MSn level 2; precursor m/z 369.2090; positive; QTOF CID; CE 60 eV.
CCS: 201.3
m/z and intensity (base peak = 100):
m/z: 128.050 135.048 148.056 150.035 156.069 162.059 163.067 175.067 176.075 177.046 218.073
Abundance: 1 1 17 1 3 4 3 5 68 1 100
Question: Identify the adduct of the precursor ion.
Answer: [M+H]+
Question: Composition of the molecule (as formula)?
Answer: C21H25FN4O
Question: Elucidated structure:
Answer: n1ccn(-c2ccc(CNC(=O)N3CCCC4(CC=CCC4)C3)cc2F)c1
